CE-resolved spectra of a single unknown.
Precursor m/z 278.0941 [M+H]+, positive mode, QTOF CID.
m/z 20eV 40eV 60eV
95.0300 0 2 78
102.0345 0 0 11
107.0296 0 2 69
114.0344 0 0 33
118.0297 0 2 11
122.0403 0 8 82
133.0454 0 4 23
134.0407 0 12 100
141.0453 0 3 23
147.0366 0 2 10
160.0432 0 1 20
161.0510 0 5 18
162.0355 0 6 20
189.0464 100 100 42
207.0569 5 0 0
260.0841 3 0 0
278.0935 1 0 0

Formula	C13H12FN3O3
Smiles	O=C(O)CCNC(=O)c1cnn(-c2ccccc2F)c1
Name	3-{[1-(2-fluorophenyl)-1H-pyrazol-4-yl]formamido}propanoic acid
